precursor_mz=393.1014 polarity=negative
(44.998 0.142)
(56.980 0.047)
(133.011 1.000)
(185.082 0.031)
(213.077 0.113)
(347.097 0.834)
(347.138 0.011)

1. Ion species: [M+HCOO]-
2. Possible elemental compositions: C13H18ClF5N2O (+1.2 ppm), C8H16ClF3N8O2 (-1.4 ppm), C9H14F2N10OS (-2.5 ppm), C19H16N4OS (-3.7 ppm); 51 CHNOPSFCl formulas within 5 ppm
3. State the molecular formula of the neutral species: C19H16N4OS
4. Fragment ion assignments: 347.097 C19H15N4OS-, 213.077 C11H9N4O-, 185.082 C10H9N4-, 133.011 C8H5S-
5. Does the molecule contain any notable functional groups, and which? amide; benzene ring; pyridine; thiophene; pyrazole
6. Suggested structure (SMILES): Cn1cc(-c2ccc(CNC(=O)c3cc4ccccc4s3)cn2)cn1
7. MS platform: Orbitrap ID-X, MSn scans merged into one pseudo-MS2
8. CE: merged NCE 15/20/40/60
